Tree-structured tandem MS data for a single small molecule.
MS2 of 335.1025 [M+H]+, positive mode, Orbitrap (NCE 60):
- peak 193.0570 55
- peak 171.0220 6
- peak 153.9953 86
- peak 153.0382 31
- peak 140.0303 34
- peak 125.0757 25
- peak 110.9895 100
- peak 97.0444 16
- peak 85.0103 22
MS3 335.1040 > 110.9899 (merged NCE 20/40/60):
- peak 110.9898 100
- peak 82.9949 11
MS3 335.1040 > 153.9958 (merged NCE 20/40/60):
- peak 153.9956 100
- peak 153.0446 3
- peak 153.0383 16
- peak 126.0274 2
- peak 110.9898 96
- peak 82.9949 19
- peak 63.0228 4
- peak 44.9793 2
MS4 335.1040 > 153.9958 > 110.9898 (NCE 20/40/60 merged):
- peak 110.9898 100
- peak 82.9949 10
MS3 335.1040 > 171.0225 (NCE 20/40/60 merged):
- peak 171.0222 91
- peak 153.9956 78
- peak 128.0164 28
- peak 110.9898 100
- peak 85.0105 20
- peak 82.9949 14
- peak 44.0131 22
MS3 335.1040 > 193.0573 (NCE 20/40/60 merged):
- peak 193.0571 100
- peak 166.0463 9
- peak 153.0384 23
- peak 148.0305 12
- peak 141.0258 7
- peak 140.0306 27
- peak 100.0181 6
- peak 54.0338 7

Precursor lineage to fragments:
C14H18F3N2O2S+ -(C9H15F3N2O)-> C5H3OS+
C14H18F3N2O2S+ -(C8H14F3N)-> C6H4NO2S+ -(CHNO)-> C5H3OS+
C14H18F3N2O2S+ -(C8H11F3)-> C6H7N2O2S+
FORMULA	C14H17F3N2O2S
SMILES	NC(=O)c1ccc(C(=O)NCC2CCC(C(F)(F)F)CC2)s1
